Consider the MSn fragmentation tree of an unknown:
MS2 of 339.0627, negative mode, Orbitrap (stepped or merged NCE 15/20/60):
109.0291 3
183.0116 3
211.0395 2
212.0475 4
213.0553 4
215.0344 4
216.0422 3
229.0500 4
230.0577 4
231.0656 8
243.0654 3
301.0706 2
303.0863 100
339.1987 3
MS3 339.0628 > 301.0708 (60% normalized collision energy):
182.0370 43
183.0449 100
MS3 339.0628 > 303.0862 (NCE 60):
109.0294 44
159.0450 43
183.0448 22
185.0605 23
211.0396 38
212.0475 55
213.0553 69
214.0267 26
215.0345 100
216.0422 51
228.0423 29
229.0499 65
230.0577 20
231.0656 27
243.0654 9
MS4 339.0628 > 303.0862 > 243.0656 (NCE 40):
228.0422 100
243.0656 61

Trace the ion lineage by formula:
C16H16ClO6- -(ClH3)-> C16H13O6-
C16H16ClO6- -(ClH)-> C16H15O6- -(C2H4O2)-> C14H11O4-
- In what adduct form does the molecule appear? [M+Cl]-
- Formula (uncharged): C16H16O6
- What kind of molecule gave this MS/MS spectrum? Ethers
- Assigned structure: OCC1(O)COc2cc(O)ccc2-c2cc(O)c(O)cc2C1
- Name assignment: (R)-7-(Hydroxymethyl)-7,8-dihydro-6H-dibenzo[b,d]oxocine-3,7,10,11-tetraol
